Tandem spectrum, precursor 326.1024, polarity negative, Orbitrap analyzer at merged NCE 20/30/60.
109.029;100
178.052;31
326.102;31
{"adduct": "[M-H]-", "formula": "C18H17NO5", "name": "N-(2,3-dihydro-1,4-benzodioxin-2-ylmethyl)-2,3-dihydro-1,4-benzodioxine-2-carboxamide", "smiles": "O=C(NCC1COc2ccccc2O1)C1COc2ccccc2O1"}
